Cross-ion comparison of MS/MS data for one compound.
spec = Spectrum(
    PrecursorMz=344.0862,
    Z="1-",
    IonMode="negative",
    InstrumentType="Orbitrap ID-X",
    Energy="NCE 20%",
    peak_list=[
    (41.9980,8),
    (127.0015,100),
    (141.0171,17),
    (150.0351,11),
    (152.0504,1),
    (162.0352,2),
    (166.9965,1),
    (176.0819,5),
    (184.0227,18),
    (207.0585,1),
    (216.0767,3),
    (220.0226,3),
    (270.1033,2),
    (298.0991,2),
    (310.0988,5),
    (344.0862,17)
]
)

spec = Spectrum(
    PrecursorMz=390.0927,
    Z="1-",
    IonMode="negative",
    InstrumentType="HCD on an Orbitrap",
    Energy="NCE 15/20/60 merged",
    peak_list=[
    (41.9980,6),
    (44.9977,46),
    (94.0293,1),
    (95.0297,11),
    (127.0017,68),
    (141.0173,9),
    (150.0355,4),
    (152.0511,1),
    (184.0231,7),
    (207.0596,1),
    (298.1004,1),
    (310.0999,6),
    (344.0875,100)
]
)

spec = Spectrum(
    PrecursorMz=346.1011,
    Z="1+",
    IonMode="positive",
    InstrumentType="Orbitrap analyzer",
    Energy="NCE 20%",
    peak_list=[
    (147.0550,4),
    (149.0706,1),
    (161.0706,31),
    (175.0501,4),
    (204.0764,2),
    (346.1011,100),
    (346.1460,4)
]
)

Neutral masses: 345.0935 from 344.0862 as [M-H]-; 345.0945 from 390.0927 as [M+HCOO]-; 345.0938 from 346.1011 as [M+H]+.
{"formula": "C17H16FN3O2S", "fragments": "from the [M+HCOO]- precursor, 344.0875 C17H15FN3O2S-, 141.0173 C7H6FS-, 127.0017 C6H4FS-, 95.0297 C6H4F-, 41.9980 CNO-", "smiles": "Cn1nccc1-c1ccc(CNC(=O)CSc2ccc(F)cc2)o1"}
